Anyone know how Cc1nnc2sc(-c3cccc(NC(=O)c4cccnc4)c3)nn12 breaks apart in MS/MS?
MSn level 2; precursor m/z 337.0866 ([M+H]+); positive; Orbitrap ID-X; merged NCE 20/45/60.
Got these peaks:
MZ:
78.033, 96.044, 99.001, 106.028, 158.035, 208.063, 224.082, 233.049, 237.077, 238.085, 241.043, 337.087
abundance:
15, 6, 5, 46, 5, 3, 3, 9, 4, 3, 6, 100
label:
C5H4N+, -, -, C6H4NO+, -, -, -, -, -, -, -, C16H13N6OS+
